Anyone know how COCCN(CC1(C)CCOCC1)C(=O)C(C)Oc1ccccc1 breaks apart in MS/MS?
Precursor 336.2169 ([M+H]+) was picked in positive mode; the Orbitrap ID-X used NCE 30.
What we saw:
m/z | intensità | assegnazione
:--- | :--- | :---
95.0855 | 20 | C7H11+
111.0804 | 13 | C7H11O+
113.0961 | 44 | C7H13O+
121.0648 | 100 | C8H9O+
156.1383 | 9 | C9H18NO+
182.1176 | 35 | C10H16NO2+
186.1489 | 29 | C10H20NO2+
188.1645 | 47 | C10H22NO2+
192.1020 | 27 | C11H14NO2+
210.1489 | 17 | C12H20NO2+
242.1750 | 20 | C13H24NO3+
304.1908 | 22 | C18H26NO3+
